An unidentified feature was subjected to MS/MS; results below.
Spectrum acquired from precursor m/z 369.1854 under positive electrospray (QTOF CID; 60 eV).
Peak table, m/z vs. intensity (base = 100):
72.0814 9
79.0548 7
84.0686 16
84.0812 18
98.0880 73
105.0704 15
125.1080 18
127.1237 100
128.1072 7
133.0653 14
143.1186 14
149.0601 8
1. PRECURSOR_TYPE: [M+H]+
2. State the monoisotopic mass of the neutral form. 368.1770
3. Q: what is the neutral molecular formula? C18H28N2O4S
4. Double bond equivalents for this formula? 6
5. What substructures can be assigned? alcohol; tertiary amine; sulfonamide; benzene ring; piperazine
6. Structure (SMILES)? C(C)(O)CN1CCN(S(=O)(=O)c2ccc3c(c2)CCCO3)CC1CC
7. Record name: 1-[4-(3,4-dihydro-2H-1-benzopyran-6-sulfonyl)-2-ethylpiperazin-1-yl]propan-2-ol
